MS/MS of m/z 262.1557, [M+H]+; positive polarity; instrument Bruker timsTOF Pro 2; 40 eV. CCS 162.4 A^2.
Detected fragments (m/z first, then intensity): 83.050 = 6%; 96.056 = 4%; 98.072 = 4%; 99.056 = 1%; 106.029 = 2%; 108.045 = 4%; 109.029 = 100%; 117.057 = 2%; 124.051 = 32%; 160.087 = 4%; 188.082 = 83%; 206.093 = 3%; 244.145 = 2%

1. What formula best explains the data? C14H19N3O2
2. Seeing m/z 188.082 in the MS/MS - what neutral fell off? C4H10O
3. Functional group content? amide, furan, pyrazole
4. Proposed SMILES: C(=O)(Nc1cc(C)n(C(C)CC)n1)c1ccoc1C
